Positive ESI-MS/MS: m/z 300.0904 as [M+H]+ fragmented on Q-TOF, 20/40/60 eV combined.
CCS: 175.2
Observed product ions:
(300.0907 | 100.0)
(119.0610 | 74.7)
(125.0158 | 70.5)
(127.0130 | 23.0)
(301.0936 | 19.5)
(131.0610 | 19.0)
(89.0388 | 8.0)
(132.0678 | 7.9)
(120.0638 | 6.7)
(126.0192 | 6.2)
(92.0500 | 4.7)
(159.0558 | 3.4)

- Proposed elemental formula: C16H14ClN3O
- What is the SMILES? O=C(Cn1cnc2ccccc21)NCc1ccc(Cl)cc1
- Compound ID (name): 2-(1H-1,3-benzodiazol-1-yl)-N-[(4-chlorophenyl)methyl]acetamide
